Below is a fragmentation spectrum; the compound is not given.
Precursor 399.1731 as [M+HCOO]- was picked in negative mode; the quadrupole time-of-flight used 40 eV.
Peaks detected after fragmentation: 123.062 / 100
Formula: C21H23FN2O2
Smiles: CC(C(=O)NC1CCN(C(=O)c2ccccc2)CC1)c1cccc(F)c1
